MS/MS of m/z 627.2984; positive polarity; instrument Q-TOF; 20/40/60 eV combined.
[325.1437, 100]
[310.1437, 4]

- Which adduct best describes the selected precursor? [2M+Na]+
- Formula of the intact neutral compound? C16H19FN4O
